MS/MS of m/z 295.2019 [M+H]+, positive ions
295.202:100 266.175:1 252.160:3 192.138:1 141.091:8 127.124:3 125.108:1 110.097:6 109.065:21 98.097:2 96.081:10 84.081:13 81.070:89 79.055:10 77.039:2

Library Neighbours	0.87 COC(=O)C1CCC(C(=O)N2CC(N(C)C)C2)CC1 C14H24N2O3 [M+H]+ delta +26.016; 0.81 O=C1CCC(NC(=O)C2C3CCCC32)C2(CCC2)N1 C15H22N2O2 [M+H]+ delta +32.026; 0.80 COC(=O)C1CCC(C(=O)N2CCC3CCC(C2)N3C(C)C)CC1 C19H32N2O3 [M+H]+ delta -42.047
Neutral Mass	294.1943
Formula	C16H26N2O3
Smiles	COC(=O)C1CCC(C(=O)N2CC3CN(C)CC3C2)CC1
Name	methyl (1r,4r)-4-[(3aR,6aS)-5-methyl-octahydropyrrolo[3,4-c]pyrrole-2-carbonyl]cyclohexane-1-carboxylate
Instrument	Bruker timsTOF Pro 2
Collision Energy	40 eV
Ccs	183.6
